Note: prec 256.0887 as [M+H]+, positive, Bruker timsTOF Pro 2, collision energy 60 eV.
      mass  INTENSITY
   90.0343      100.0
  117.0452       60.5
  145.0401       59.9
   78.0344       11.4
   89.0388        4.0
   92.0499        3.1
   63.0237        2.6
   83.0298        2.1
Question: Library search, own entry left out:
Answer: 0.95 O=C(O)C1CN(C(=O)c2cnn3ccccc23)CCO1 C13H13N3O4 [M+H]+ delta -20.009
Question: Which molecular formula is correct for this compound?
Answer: C14H10FN3O
Question: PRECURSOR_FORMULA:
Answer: C14H11FN3O+
Question: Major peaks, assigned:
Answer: 145.0401 C8H5N2O+; 117.0452 C7H5N2+; 92.0499 C6H6N+; 90.0343 C6H4N+
Question: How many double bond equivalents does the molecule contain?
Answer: 11
Question: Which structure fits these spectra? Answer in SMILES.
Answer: O=C(Nc1ccccc1F)c1cnn2ccccc12
Question: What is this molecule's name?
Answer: N-(2-fluorophenyl)pyrazolo[1,5-a]pyridine-3-carboxamide
